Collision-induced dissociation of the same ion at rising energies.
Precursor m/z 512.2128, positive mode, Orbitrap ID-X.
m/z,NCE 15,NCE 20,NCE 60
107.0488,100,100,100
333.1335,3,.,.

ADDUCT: [M+NH4]+
FRAGMENTS: 107.0488 C7H7O+
FORMULA: C24H30O11
SMILES: CC(O)C(O)(Cc1ccc(O)cc1)C(=O)OCc1ccc(OC2OC(CO)C(O)C(O)C2O)cc1
NAME: challenge-204
